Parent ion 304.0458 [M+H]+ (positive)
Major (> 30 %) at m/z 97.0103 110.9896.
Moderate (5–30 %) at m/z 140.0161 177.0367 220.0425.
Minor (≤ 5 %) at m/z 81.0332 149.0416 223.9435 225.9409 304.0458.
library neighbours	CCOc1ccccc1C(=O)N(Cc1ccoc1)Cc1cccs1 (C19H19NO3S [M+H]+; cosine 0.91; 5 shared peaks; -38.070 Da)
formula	C15H13NO2S2
fragments	220.0425 C11H10NO2S+; 110.9896 C5H3OS+; 97.0103 C5H5S+
rdbe	10
smiles	O=C(c1ccsc1)N(Cc1ccoc1)Cc1cccs1
instrument	Orbitrap ID-X
collision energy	NCE 20%
